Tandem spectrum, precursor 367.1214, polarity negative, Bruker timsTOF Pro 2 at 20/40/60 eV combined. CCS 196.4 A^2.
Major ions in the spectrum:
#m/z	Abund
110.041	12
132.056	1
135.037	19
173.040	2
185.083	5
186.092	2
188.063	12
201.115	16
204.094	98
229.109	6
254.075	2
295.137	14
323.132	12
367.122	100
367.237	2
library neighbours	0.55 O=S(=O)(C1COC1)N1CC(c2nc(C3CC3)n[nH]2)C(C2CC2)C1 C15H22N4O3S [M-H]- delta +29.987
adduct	[M-H]-
formula	C19H17FN4O3
fragments	323.132 C18H16FN4O-; 295.137 C17H16FN4-; 229.109 C12H13N4O-; 204.094 C11H11FN3-; 188.063 C10H7FN3-
neutral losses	CO2 (carbon dioxide) to 323.132
smiles	c1(C(=O)O)ccccc1NC(=O)c1nc(C(C)C)n(-c2cccc(F)c2)n1
